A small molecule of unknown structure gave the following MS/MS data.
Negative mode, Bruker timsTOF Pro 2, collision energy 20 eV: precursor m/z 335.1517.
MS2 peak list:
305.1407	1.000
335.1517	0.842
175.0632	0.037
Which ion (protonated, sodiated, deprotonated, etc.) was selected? [M-H]-
Provide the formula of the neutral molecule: C19H20N4O2
Detected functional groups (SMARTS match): amide, alcohol, benzene ring, pyridine, pyrrolidine, imidazole
Compound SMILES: Cc1nc2c(C(=O)N3CCC(CO)(c4ccccc4)C3)ccnc2[nH]1
Compound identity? (1-{2-methyl-3H-imidazo[4,5-b]pyridine-7-carbonyl}-3-phenylpyrrolidin-3-yl)methanol
